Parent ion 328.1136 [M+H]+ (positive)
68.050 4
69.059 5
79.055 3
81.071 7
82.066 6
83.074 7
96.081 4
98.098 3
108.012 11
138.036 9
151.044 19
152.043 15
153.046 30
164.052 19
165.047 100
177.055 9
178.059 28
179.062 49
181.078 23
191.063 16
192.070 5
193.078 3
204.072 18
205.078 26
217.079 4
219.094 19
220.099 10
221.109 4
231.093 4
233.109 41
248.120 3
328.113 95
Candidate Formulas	C14H18FN3O3S (+3.2 ppm), C13H21Cl2F2N3 (-5.3 ppm), C11H16F3N3O5 (+6.5 ppm); 57 CHNOPSFCl formulas within 10 ppm
Formula	C14H18FN3O3S
Smiles	CS(=O)(=O)NCC1CCN(c2nc3cc(F)ccc3o2)CC1
Instrument	Bruker timsTOF Pro 2
Collision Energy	40 eV
Ccs	168.6
